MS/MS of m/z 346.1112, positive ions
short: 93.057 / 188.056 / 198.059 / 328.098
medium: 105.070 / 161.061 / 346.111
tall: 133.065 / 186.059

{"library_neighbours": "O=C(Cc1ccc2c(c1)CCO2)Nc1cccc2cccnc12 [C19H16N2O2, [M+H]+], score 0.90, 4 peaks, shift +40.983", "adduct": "[M+H]+", "formula": "C18H19NO4S", "fragments": "186.059 C8H12NO2S+, 161.061 C10H9O2+, 133.065 C9H9O+", "smiles": "CCS(=O)(=O)c1ccc(NC(=O)C2COc3ccccc3C2)cc1", "instrument": "Bruker timsTOF Pro 2", "collision_energy": "20 eV", "ccs": "187.0"}
